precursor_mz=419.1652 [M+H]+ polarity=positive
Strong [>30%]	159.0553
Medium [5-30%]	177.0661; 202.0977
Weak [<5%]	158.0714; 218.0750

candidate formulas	C22H22N6OS (+0.8 ppm), C23H24F2O5 (-3.0 ppm), C21H27ClN4OS (-3.6 ppm), C21H26N2O5S (+4.0 ppm); 85 CHNOPSFCl formulas within 5 ppm
formula	C22H22N6OS
fragments	202.0977 C11H12N3O+, 159.0553 C9H7N2O+
smiles	Cc1csc(-c2ccc(N3CCN(C(=O)c4nn(C)c5ccccc45)CC3)nc2)n1
name	1-METHYL-3-{4-[5-(4-METHYL-1,3-THIAZOL-2-YL)PYRIDIN-2-YL]PIPERAZINE-1-CARBONYL}-1H-INDAZOLE
instrument	Orbitrap ID-X
collision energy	NCE 45%
